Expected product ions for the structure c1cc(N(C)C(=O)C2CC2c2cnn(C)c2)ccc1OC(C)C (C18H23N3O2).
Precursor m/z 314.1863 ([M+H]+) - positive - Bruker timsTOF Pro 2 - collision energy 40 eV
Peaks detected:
strong (>30%): 94.066 [C6H8N+] 121.077 [C7H9N2+] 122.061 [C7H8NO+] 133.063 147.068 [C9H9NO+] 149.072 [C8H9N2O+] 162.092 [C10H12NO+]
medium (5-30%): 80.050 [C5H6N+] 105.071 [C8H9+] 108.045 109.052 124.076 [C7H10NO+] 146.061 [C9H8NO+] 175.063 [C10H9NO2+] 190.087 [C11H12NO2+]
